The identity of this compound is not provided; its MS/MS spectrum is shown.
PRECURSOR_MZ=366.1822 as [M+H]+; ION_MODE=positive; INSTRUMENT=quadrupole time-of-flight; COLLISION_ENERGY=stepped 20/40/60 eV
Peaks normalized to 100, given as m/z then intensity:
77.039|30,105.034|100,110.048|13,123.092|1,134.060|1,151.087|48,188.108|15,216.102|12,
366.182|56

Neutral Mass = 365.1739
Fragments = 151.087 C8H11N2O+, 105.034 C7H5O+, 77.039 C6H5+
Formula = C21H23N3O3
Smiles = CC1CN(C(=O)C2CCN(C(=O)c3ccccc3)CC2)c2cccnc2O1
